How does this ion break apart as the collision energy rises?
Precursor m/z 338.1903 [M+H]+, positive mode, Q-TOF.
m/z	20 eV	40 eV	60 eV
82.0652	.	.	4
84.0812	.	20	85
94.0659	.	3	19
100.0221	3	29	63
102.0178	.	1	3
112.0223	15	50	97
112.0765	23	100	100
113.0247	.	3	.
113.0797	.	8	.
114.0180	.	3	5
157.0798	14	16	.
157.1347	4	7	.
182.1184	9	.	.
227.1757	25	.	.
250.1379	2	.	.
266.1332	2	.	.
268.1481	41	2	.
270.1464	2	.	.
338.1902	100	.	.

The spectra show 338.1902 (C17H28N3O2S+) as the strongest signal at low energy, with 112.0765 (C6H10NO+) taking its place at high energy.
So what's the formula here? C17H27N3O2S. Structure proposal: C(=O)(C(C)C)N1CCC(C(=O)N(CC)CCc2nccs2)CC1.
